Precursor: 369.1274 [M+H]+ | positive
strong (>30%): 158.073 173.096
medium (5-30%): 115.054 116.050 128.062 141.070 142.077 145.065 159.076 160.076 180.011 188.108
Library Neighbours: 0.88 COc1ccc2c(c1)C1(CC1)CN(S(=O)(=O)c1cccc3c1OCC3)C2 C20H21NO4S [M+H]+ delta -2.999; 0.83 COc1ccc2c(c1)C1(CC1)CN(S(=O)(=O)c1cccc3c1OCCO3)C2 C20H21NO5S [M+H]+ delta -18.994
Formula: C20H20N2O3S
Smiles: c1cc2c(cc1OC)C1(CC1)CN(S(=O)(=O)c1cccc(C)c1C#N)C2
Instrument: Bruker timsTOF Pro 2
Collision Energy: 40 eV
Ccs: 182.2
